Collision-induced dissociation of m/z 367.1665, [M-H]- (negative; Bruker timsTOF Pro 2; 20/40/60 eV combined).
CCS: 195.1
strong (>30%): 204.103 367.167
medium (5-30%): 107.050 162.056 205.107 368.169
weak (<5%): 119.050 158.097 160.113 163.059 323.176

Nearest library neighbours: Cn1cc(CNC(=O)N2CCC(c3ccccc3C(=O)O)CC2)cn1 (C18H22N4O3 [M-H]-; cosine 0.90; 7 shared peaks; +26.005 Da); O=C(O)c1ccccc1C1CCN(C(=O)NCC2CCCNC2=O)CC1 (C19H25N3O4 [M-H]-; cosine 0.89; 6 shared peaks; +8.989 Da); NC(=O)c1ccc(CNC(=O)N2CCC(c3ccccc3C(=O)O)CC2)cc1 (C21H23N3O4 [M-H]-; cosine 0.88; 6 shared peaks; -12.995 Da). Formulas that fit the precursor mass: C21H24N2O4 (+0.5 ppm), C20H27F2O2P (+5.7 ppm), C11H22F6N6O (-5.8 ppm); 67 CHNOPSFCl formulas within 10 ppm. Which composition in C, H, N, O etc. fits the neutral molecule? C21H24N2O4. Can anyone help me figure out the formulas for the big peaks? 323.176 C20H23N2O2-; 204.103 C12H14NO2-; 162.056 C9H8NO2-; 158.097 C11H12N-; 107.050 C7H7O-. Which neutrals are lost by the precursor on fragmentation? CO2 (carbon dioxide) to 323.176. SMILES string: O=C(O)c1ccccc1C1CCN(C(=O)NCCc2cccc(O)c2)CC1.
